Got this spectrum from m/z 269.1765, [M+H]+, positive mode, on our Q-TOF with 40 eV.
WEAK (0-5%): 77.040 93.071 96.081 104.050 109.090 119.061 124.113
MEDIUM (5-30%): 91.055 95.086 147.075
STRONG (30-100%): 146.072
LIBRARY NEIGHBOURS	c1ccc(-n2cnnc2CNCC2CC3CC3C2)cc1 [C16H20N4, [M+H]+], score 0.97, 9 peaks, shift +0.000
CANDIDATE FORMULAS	C16H20N4 (+1.6 ppm), C8H24N6O2S (+4.0 ppm), C13H26F2OS (+7.4 ppm); 11 CHNOPSFCl formulas within 10 ppm
FORMULA	C16H20N4
PRECURSOR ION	C16H21N4+
FRAGMENTS	146.072 C8H8N3+; 124.113 C8H14N+; 95.086 C7H11+; 93.071 C7H9+; 91.055 C7H7+; 77.040 C6H5+
DIAGNOSTIC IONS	77.040 = phenyl
SMILES	c1ccc(-n2cnnc2CNC2CCC23CCC3)cc1
